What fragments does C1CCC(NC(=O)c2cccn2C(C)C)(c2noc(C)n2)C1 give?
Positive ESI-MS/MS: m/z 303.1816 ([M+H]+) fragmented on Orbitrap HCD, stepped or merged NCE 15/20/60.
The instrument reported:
strong (>30%): 136.075 [C8H10NO+] 94.028 [C5H4NO+]
medium (5-30%): 303.182 [C16H23N4O2+] 110.096 [C7H12N+]
weak (<5%): 153.102 [C8H13N2O+] 56.049 41.038 [C3H5+]
